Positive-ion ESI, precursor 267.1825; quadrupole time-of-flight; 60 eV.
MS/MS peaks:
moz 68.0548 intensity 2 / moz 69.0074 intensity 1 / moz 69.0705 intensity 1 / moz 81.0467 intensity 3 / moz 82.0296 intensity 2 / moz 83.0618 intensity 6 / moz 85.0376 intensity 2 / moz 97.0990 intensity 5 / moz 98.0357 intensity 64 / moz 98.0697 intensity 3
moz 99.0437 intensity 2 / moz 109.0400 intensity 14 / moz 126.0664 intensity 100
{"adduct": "[M+H]+", "formula": "C13H22N4O2", "groups": "amide", "smiles": "c1(=O)nc(CCCNC(=O)C2CCCCCC2)[nH][nH]1", "name": "N-[3-(5-oxo-2,5-dihydro-1H-1,2,4-triazol-3-yl)propyl]cycloheptanecarboxamide"}
